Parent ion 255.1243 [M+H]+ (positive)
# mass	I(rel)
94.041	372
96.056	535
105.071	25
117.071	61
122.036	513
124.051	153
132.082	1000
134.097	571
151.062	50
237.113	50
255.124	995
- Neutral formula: C14H14N4O
- Precursor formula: C14H15N4O+
- Propose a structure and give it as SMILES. Nc1nccnc1C(=O)N1CCc2ccccc2C1
- MS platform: Bruker timsTOF Pro 2
- Energy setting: 20 eV
- Collision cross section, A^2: 163.2
